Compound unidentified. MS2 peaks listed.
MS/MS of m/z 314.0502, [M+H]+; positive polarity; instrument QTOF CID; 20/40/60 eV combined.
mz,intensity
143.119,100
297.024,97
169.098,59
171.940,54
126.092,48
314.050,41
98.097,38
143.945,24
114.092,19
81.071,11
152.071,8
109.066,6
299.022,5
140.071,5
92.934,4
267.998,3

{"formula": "C12H16BrN3O2", "smiles": "CC1CCC(C(N)=O)CN1C(=O)c1cc(Br)c[nH]1"}
